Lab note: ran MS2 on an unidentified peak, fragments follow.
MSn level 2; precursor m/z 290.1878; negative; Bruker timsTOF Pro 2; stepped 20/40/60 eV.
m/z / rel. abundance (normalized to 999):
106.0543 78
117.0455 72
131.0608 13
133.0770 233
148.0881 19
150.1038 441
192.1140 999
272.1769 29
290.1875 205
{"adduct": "[M-H]-", "formula": "C16H25N3O2", "smiles": "O=C(CC1(O)CCCCC1)N1CCCCC1c1ncc[nH]1"}
